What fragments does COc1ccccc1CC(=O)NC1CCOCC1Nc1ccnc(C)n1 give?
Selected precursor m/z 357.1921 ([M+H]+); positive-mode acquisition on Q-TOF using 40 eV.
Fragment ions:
productMz = np.array([83.049, 100.076, 110.072, 121.066, 122.072, 162.103, 164.082, 168.114, 192.114, 209.140, 339.182, 357.192])
rel = np.array([209, 169, 522, 576, 359, 228, 296, 322, 999, 760, 285, 182])
ann = ["C5H7O+", "C5H10NO+", "C5H8N3+", "C8H9O+", "C6H8N3+", "C9H12N3+", "C8H10N3O+", "C8H14N3O+", "C10H14N3O+", "C10H17N4O+", "C19H23N4O2+", "C19H25N4O3+"]
